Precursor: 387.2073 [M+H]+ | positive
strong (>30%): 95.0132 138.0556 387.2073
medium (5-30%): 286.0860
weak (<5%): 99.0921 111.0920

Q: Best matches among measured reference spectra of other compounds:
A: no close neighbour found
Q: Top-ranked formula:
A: C17H30N4O4S
Q: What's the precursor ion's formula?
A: C17H31N4O4S+
Q: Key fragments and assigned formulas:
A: 286.0860 C11H16N3O4S+; 138.0556 C7H8NO2+; 99.0921 C5H11N2+; 95.0132 C5H3O2+
Q: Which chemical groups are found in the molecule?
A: amide, tertiary amine, sulfonamide, piperazine, furan
Q: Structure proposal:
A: N1(CCNC(=O)c2ccco2)CCN(S(=O)(=O)N(CCC)CCC)CC1
Q: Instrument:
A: Bruker timsTOF Pro 2
Q: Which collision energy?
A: 20/40/60 eV combined
Q: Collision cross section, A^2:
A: 196.1
